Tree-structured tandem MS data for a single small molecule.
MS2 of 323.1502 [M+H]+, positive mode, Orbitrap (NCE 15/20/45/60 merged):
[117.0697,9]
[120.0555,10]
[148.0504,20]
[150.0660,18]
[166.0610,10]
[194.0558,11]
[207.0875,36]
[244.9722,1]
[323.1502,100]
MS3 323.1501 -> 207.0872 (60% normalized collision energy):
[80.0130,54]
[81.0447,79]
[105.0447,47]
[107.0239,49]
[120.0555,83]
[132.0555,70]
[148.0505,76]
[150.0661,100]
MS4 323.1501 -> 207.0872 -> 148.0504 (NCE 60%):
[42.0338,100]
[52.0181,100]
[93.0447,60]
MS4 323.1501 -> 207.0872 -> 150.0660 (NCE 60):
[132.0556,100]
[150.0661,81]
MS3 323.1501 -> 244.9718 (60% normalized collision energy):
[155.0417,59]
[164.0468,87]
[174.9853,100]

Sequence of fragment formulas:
C18H19N4O2+ -(C9H8)-> C9H11N4O2+ -(C2H5NO)-> C7H6N3O+
C18H19N4O2+ -(C9H8)-> C9H11N4O2+ -(C2H3NO)-> C7H8N3O+
Best-fit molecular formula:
C18H18N4O2
Compound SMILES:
CN(C(=O)c1cc(=O)[nH]c2ncn(C)c12)C1Cc2ccccc2C1
